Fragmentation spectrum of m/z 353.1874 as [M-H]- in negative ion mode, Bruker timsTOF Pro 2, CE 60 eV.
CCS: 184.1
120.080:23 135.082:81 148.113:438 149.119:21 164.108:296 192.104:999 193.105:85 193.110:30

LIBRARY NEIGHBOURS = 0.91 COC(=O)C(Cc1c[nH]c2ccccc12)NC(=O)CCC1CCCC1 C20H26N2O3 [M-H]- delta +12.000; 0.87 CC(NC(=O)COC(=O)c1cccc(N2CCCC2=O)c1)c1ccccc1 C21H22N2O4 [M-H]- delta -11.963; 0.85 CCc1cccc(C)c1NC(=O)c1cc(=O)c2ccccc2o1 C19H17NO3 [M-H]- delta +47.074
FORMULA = C21H26N2O3
SMILES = COC(=O)C(Cc1c[nH]c2ccccc12)NC(=O)CC1CC2CCC1C2
